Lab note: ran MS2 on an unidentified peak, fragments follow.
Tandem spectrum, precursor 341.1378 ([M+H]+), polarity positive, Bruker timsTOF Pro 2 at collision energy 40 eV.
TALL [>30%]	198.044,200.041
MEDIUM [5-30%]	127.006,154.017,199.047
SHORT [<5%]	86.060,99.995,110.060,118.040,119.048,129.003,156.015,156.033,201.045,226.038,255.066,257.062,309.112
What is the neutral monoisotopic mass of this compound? 340.1302. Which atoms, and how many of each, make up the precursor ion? C15H22ClN4O3+. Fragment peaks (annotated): 255.066 C10H12ClN4O2+; 226.038 C9H9ClN3O2+; 198.044 C8H9ClN3O+; 154.017 C6H5ClN3+. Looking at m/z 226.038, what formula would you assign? C9H9ClN3O2+. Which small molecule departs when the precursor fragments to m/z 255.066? C5H10O. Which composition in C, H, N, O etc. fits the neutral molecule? C15H21ClN4O3. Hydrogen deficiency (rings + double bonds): 7. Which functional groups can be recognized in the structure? amide, methoxy, piperidine, morpholine, pyrimidine, aryl chloride. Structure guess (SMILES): COC1CCN(C(=O)c2nc(N3CCOCC3)ncc2Cl)CC1.
